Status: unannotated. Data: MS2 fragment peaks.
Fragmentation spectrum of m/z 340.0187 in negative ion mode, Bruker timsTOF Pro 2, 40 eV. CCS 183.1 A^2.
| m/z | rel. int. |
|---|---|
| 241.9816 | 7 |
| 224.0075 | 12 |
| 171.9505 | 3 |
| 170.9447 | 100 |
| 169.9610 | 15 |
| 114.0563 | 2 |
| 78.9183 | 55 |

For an [M-H]- ion, the uncharged species has mass 340.0187 + 1.0073 = 341.0260 Da.
Elemental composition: C14H16BrNO4, -0.9 ppm, RDBE 7.
Interpreting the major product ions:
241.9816 C9H9BrNO2-, loss of C5H6O2
224.0075 C10H11BrN-, loss of C4H4O4
170.9447 C6H4BrO-, loss of C8H11NO3
78.9183 Br-, loss of C14H15NO4; bromide
We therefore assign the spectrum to CC(Oc1cccc(Br)c1)C(=O)N1CCC(C(=O)O)C1, a compound of formula C14H16BrNO4.
